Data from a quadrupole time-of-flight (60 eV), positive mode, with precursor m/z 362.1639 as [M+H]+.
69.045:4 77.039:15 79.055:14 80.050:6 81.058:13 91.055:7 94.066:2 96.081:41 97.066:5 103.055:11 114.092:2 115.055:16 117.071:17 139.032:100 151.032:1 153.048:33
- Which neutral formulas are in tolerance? C16H27NO6S (+2.0 ppm), C18H29Cl2NO2 (-2.5 ppm), C19H24ClN3O2 (+2.5 ppm), C20H19N5O2 (+7.6 ppm); 68 CHNOPSFCl formulas within 10 ppm
- What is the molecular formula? C19H24ClN3O2
- Which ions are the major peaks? 153.048 C9H10Cl+, 139.032 C8H8Cl+, 117.071 C9H9+, 115.055 C9H7+, 96.081 C6H10N+
- Which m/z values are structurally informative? 91.055 = benzyl/tropylium; 77.039 = phenyl
- Substructures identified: amide, alcohol, benzene ring, imidazole, aryl chloride
- SMILES: Cc1ccc(CCC(=O)NC2CC(Cn3ccnc3)CC2O)cc1Cl
